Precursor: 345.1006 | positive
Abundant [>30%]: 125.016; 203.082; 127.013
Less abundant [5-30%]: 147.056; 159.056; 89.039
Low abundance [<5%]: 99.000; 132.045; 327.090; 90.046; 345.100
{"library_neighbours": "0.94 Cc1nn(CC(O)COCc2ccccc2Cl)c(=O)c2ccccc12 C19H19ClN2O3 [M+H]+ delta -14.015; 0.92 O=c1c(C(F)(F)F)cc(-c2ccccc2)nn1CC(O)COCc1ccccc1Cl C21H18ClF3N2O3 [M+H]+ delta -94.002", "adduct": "[M+H]+", "neutral_mass": "344.0928", "formula": "C18H17ClN2O3", "fragments": "203.082 C11H11N2O2+, 159.056 C9H7N2O+, 147.056 C8H7N2O+, 125.016 C7H6Cl+, 89.039 C7H5+", "diagnostic_ions": "125.016 = chlorobenzyl", "smiles": "c1cccc2c(=O)n(CC(O)COCc3ccccc3Cl)ncc12", "instrument": "Bruker timsTOF Pro 2", "collision_energy": "20/40/60 eV combined", "ccs": "171.2"}
